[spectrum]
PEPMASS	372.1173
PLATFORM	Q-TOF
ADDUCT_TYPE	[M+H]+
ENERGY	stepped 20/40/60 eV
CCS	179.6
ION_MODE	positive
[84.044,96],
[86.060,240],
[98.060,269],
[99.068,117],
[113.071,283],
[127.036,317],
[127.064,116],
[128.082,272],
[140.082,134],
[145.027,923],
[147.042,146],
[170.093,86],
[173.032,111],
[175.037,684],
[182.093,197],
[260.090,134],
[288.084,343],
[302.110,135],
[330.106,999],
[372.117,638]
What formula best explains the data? C16H16F3N3O4
What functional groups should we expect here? amide, benzene ring, morpholine, trifluoromethyl
Connectivity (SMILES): Cc1nc(C2CN(C(=O)COc3cccc(C(F)(F)F)c3)CCO2)no1
